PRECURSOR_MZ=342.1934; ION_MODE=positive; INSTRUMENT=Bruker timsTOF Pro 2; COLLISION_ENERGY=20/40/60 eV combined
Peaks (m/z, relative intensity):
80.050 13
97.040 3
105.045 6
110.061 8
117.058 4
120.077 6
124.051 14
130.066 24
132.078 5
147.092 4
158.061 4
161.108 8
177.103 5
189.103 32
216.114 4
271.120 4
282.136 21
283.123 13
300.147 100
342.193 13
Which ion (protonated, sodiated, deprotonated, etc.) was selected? [M+H]+. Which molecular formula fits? C18H23N5O2. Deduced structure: CC(C)Oc1nccnc1NCC1CC(=O)N(C)C1c1ccncc1.
